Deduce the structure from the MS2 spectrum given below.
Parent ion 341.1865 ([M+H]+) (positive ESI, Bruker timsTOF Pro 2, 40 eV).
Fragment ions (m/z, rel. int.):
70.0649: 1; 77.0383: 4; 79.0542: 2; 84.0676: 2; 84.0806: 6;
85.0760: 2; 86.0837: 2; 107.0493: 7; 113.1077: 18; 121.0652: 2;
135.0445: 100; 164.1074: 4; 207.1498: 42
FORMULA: C20H24N2O3
NAME: 5-methyl-2-[4-(2-phenoxyethyl)piperazine-1-carbonyl]phenol
SMILES: Cc1ccc(C(=O)N2CCN(CCOc3ccccc3)CC2)c(O)c1
